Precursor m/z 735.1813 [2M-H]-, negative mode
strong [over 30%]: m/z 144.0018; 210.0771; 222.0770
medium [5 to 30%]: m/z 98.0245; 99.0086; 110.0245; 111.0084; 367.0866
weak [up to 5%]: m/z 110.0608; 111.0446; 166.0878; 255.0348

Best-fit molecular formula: C17H18ClFN2O4
Structure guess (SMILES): O=C(O)CC1CC(NC(=O)C2CC(=O)N(c3ccc(Cl)c(F)c3)C2)C1
Q: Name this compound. 2-{3-[1-(4-chloro-3-fluorophenyl)-5-oxopyrrolidine-3-amido]cyclobutyl}acetic acid
MS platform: Bruker timsTOF Pro 2
Collision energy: 60 eV
CCS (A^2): 270.9
